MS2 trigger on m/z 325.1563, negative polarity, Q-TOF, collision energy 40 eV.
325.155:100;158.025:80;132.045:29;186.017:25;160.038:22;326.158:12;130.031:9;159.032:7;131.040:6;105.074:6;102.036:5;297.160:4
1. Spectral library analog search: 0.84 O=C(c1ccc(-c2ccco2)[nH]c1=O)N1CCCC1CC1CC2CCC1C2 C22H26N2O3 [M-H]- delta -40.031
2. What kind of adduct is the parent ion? [M-H]-
3. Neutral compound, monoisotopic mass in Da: 326.1630
4. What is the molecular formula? C19H22N2O3
5. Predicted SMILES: CC1CC2CCCCC2N1C(=O)c1ccc(-c2ccco2)[nH]c1=O
6. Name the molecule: 6-(furan-2-yl)-3-(2-methyl-octahydro-1H-indole-1-carbonyl)-1,2-dihydropyridin-2-one
